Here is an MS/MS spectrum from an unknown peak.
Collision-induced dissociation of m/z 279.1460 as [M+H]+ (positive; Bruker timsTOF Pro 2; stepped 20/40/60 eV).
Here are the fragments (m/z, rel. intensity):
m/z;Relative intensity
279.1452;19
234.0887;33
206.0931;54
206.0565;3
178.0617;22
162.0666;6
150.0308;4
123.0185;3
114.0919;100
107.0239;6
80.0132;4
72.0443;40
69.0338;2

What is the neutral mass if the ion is [M+H]+? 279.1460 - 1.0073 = 278.1387 Da.
Candidates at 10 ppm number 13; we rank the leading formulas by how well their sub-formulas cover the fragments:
C13H18N4O3 +3.0 ppm, 100%
C11H23N2O4P -2.9 ppm, 95%
C12H23ClN2O3 -3.6 ppm, 95%
C8H19ClN8O +6.1 ppm, 94%
Going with C13H18N4O3 here - most fragments fit it, +3.0 ppm off, RDBE 7.
Proposed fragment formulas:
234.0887 C11H12N3O3+, loss of dimethylamine or ethylamine (C2H7N)
206.0931 C10H12N3O2+, loss of C3H7NO
178.0617 C8H8N3O2+, loss of C5H11NO
162.0666 C8H8N3O+, loss of C5H11NO2
114.0919 C6H12NO+, loss of C7H7N3O2
107.0239 C5H3N2O+, loss of C8H16N2O2
72.0443 C3H6NO+, loss of C10H13N3O2
Here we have 4-(5-cyano-3-ethyl-2,6-dioxo-1,2,3,6-tetrahydropyrimidin-1-yl)-N,N-dimethylbutanamide, C13H18N4O3, whose SMILES is CCn1cc(C#N)c(=O)n(CCCC(=O)N(C)C)c1=O.
